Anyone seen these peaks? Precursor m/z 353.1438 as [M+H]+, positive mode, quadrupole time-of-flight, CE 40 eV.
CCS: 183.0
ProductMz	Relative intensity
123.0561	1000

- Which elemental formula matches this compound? C19H20N4OS
- Give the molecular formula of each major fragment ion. 123.0561 C6H7N2O+
- Total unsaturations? 12
- Which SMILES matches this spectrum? Cc1c(C(=O)Nc2ccccc2N2CCc3sccc3C2)cnn1C
